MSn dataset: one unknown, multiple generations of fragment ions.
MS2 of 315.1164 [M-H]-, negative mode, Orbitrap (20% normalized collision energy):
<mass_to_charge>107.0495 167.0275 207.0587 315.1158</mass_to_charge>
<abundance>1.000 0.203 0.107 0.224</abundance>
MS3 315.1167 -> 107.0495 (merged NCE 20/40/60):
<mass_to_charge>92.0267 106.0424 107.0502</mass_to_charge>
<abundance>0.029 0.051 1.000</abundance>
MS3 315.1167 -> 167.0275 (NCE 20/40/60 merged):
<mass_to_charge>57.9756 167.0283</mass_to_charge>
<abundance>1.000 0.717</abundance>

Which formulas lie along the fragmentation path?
C17H19N2O2S- -(C10H12N2OS)-> C7H7O-
C17H19N2O2S- -(C10H12O)-> C7H7N2OS-
Which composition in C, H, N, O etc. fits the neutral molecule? C17H20N2O2S
Best-matching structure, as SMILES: Cc1ccc(OCCCSc2nc(=O)c3c([nH]2)CCC3)cc1
